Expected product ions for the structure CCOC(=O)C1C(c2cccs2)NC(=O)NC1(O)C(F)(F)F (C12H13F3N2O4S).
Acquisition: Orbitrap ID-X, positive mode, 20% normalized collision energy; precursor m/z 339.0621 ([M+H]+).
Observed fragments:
[112.021: 42 C5H6NS+, 137.005: 7 C7H5OS+, 138.001: 69 C6H4NOS+, 155.027: 4 C6H7N2OS+, 205.988: 4, 206.024: 3 C8H7F3NS+, 207.008: 5 C8H6F3OS+, 232.004: 69 C9H5F3NOS+, 250.014: 14 C9H7F3NO2S+, 257.983: 7 C10H3F3NO2S+, 275.010: 14 C10H6F3N2O2S+, 278.046: 100 C11H11F3NO2S+, 304.025: 15 C12H9F3NO3S+, 321.051: 73 C12H12F3N2O3S+]
